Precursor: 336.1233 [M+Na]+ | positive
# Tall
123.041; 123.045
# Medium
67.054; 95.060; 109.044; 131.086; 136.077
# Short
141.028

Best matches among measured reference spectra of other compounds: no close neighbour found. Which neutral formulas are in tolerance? C13H25F2NOS2 (-1.5 ppm), C15H23NO4S (-2.2 ppm), C13H17F2N5O2 (-3.0 ppm), C11H19N7O2S (+6.3 ppm), C9H21FN5O4P (+8.2 ppm); 32 CHNOPSFCl formulas within 10 ppm. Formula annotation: C15H23NO4S. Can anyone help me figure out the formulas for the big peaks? 136.077 C8H10NO+; 123.045 C7H7O2+; 67.054 C5H7+. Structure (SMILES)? Cc1cc(C)c(C(=O)N(C)C2CCCCC2S(C)(=O)=O)o1. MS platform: Bruker timsTOF Pro 2. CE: 60 eV. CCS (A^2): 176.8.
